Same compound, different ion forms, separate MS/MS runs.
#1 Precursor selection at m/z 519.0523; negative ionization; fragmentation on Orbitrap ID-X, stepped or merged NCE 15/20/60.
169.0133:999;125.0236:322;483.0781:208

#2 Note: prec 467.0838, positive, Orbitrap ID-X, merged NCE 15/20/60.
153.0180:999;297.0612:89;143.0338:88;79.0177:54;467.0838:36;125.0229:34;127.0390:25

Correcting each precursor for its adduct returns 484.0829 from 519.0523 as [M+Cl]-; 484.0871 from 467.0838 as [M+H-H2O]+.
Formula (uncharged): C20H20O14
Which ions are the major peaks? from the [M+H-H2O]+ precursor, 297.0612 C13H13O8+, 153.0180 C7H5O4+, 143.0338 C6H7O4+, 125.0229 C6H5O3+, 79.0177 C5H3O+
State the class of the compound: Benzene and substituted derivatives
Which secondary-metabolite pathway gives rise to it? Shikimates and Phenylpropanoids / Phenolic acids (C6-C1)
Report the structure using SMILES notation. O=C(OCC1OC(O)C(O)(COC(=O)c2cc(O)c(O)c(O)c2)C1O)c1cc(O)c(O)c(O)c1
Structure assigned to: Hamamelitannin
